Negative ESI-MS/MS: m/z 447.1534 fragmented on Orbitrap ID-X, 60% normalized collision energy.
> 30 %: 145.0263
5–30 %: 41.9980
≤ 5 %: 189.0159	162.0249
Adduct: [M-H]-
Formula: C23H23F3N2O4
Name: N-[(2H-1,3-BENZODIOXOL-5-YL)METHYL]-4-METHYL-1-[2-(TRIFLUOROMETHYL)BENZOYL]PIPERIDINE-4-CARBOXAMIDE
Smiles: CC1(C(=O)NCc2ccc3c(c2)OCO3)CCN(C(=O)c2ccccc2C(F)(F)F)CC1
